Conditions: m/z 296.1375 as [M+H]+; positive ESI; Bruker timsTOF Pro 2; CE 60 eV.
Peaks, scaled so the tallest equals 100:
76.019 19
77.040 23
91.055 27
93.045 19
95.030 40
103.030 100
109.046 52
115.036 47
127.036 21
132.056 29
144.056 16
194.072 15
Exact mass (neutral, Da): 295.1296. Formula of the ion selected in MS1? C15H17F3N3+. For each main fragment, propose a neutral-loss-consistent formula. 132.056 C7H6N3+; 127.036 C7H5F2+; 115.036 C6H5F2+; 109.046 C7H6F+; 103.030 C6H3N2+; 95.030 C6H4F+; 91.055 C7H7+; 77.040 C6H5+. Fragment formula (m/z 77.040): C6H5+. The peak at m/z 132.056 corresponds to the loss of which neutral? C8H11F3. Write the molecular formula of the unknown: C15H16F3N3. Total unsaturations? 8. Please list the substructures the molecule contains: aniline nitrogen; nitrile; pyridine; piperidine; trifluoromethyl. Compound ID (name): 6-[9-(trifluoromethyl)-6-azaspiro[3.5]nonan-6-yl]pyridine-2-carbonitrile. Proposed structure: N#Cc1cccc(N2CCC(C(F)(F)F)C3(CCC3)C2)n1.
